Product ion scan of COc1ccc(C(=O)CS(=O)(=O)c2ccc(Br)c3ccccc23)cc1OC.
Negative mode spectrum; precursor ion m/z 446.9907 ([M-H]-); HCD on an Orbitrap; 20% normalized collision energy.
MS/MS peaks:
mz,intensity,formula
78.9185,12,Br-
220.9609,100,
242.9437,7,
446.9933,72,
